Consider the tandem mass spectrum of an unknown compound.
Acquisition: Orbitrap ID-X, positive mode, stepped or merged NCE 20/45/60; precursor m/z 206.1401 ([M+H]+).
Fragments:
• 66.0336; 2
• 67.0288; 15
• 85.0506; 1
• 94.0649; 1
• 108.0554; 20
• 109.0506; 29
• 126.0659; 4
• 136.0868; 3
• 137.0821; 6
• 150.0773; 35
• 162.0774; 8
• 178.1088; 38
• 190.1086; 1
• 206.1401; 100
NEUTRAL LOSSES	C2H4 (ethylene) to 178.1088
FORMULA	C10H15N5
SMILES	CCN(CC)c1cc(C)nc2ncnn12
NAME	trapidil
